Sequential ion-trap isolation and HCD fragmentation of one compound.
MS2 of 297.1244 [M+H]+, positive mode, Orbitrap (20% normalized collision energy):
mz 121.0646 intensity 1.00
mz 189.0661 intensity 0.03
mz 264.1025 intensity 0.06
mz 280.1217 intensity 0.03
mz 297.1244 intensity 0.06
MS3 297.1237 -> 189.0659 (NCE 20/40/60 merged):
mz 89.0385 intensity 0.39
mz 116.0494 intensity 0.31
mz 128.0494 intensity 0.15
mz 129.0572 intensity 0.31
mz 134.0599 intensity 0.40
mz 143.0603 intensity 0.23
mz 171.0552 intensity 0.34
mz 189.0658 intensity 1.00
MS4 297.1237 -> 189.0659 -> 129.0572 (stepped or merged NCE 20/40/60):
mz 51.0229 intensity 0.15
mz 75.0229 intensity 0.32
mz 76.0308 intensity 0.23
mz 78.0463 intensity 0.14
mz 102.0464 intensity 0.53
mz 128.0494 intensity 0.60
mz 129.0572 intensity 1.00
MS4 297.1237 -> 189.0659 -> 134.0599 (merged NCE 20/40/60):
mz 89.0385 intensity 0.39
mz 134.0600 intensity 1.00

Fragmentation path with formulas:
C17H17N2O3+ -(C7H8O)-> C10H9N2O2+ -(CH2NO2)-> C9H7N+
C17H17N2O3+ -(C7H8O)-> C10H9N2O2+ -(C2HNO)-> C8H8NO+
{"formula": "C17H16N2O3", "smiles": "COc1ccc(Cn2ccc3ccc(C(=O)NO)cc32)cc1"}
